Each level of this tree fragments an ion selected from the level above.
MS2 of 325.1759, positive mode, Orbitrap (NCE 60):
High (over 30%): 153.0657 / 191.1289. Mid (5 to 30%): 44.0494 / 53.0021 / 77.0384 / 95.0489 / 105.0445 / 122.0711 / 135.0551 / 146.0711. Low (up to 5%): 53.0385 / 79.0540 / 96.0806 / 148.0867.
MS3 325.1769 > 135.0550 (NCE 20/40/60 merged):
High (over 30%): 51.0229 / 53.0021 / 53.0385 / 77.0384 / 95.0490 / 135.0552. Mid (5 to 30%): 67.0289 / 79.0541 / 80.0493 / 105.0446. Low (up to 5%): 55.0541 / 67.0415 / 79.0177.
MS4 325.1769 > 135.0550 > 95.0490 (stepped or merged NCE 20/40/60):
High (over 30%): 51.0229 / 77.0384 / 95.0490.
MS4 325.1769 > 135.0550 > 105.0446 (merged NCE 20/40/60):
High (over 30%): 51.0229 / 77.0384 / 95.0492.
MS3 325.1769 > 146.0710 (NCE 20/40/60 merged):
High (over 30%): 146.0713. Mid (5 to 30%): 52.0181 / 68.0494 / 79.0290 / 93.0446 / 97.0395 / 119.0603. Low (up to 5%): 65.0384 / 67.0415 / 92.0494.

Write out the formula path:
C17H21N6O+ -(C10H14N4)-> C7H7N2O+ -(CN2)-> C6H7O+
C17H21N6O+ -(C10H14N4)-> C7H7N2O+ -(CH2O)-> C6H5N2+
C17H21N6O+ -(C9H13N3O)-> C8H8N3+
ADDUCT: [M+H]+
FORMULA: C17H20N6O
SMILES: O=C(c1cc(C2CC2)[nH]n1)N1CC2CN(c3ncccn3)CC2C1
